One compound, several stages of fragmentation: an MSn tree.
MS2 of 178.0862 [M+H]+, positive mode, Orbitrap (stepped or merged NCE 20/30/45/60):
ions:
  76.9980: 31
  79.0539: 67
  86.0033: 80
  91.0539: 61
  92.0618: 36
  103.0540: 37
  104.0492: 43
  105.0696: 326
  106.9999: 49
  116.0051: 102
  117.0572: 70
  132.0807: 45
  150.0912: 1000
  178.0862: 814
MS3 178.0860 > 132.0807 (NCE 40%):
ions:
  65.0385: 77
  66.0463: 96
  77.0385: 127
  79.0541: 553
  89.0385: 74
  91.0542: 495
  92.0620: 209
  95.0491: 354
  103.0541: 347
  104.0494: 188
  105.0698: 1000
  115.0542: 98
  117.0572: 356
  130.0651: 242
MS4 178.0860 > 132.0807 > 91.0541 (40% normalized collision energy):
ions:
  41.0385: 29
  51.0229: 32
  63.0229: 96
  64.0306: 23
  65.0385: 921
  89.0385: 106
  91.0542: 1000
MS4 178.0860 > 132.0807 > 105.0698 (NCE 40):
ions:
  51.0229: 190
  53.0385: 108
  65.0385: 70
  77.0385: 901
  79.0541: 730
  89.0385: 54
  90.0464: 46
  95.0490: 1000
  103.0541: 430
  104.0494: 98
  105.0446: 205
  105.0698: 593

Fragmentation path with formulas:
C10H12NO2+ -(CH2O2)-> C9H10N+ -(C2H3N)-> C7H7+
C10H12NO2+ -(CH2O2)-> C9H10N+ -(CHN)-> C8H9+
1. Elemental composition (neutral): C10H11NO2
2. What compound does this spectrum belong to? 5,6,7,8-tetrahydroisoquinoline-3-carboxylic acid
3. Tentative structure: O=C(O)c1cc2c(cn1)CCCC2
